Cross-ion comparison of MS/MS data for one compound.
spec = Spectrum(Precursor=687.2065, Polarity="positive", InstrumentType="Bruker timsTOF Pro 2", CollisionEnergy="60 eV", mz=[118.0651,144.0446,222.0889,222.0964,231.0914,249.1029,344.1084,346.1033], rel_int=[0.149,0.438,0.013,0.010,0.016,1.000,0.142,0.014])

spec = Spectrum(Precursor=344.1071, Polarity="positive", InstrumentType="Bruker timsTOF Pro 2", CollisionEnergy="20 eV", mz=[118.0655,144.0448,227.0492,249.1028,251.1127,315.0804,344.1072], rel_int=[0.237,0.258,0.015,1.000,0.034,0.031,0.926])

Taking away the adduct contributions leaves 343.0996 from 687.2065 as [2M+H]+, 343.0998 from 344.1071 as [M+H]+.
Suggest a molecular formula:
C17H17N3O3S
Which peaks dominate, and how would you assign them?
from the [M+H]+ precursor, 315.0804 C16H15N2O3S+; 249.1028 C16H13N2O+; 144.0448 C9H6NO+; 118.0655 C8H8N+
Tentative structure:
N(C(=O)c1ccc2[nH]ccc2c1)c1ccc(C)c(S(=O)(=O)NC)c1
Can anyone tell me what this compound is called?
N-[4-methyl-3-(methylsulfamoyl)phenyl]-1H-indole-5-carboxamide
